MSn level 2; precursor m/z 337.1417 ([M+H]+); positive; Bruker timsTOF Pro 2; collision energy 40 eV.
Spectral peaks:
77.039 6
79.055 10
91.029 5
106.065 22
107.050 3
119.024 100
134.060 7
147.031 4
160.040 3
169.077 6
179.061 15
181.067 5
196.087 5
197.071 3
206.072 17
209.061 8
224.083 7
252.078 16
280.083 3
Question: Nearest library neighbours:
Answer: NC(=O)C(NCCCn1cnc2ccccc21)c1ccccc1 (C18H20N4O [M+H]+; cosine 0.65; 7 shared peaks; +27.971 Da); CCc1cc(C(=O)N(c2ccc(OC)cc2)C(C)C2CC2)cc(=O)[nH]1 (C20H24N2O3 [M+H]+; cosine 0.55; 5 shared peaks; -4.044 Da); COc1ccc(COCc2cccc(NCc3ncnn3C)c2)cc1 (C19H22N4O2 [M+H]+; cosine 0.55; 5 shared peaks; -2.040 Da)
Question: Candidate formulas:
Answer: C16H29ClOS2 (-1.2 ppm), C15H21N4O3P (-2.1 ppm), C17H16N6O2 (+2.8 ppm), C21H20O4 (-5.2 ppm), C12H17ClN10 (+5.4 ppm); 67 CHNOPSFCl formulas within 10 ppm
Question: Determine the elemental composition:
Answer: C17H16N6O2
Question: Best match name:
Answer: N-[5-(cyclopropylcarbamoyl)-2-methylphenyl]-3H-[1,2,3]triazolo[4,5-b]pyridine-6-carboxamide
Question: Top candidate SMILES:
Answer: Cc1ccc(C(=O)NC2CC2)cc1NC(=O)c1cnc2[nH]nnc2c1
